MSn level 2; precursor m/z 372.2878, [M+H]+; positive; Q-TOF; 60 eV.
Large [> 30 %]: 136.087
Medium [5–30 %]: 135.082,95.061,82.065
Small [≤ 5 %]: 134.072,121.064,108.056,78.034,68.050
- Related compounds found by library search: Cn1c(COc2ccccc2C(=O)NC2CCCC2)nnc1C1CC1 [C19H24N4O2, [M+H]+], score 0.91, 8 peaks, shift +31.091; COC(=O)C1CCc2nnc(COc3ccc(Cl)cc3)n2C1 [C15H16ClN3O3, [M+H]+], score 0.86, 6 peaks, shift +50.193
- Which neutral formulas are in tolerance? C20H33N7 (+2.1 ppm), C14H35F2N7O2 (-4.1 ppm), C17H37N7S (-7.0 ppm); 12 CHNOPSFCl formulas within 10 ppm
- Formula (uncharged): C20H33N7
- Key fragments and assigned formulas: 136.087 C7H10N3+, 95.061 C5H7N2+, 82.065 C5H8N+, 68.050 C4H6N+
- Structure, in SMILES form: C(c1nnc(C2CC2)n1C)N(C)CC1CCCN(CC)C1c1cnn(C)c1
